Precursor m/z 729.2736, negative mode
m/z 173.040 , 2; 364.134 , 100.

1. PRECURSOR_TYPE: [2M-H]-
2. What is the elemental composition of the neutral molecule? C17H23N3O4S
3. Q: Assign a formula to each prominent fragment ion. 364.134 C17H22N3O4S-
4. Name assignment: 2-{[4-(1,3,5-trimethyl-1H-pyrazole-4-sulfonamido)phenyl]methyl}butanoic acid
5. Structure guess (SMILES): CCC(Cc1ccc(NS(=O)(=O)c2c(C)nn(C)c2C)cc1)C(=O)O
6. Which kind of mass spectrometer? Bruker timsTOF Pro 2
7. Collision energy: 40 eV
8. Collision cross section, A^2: 252.2
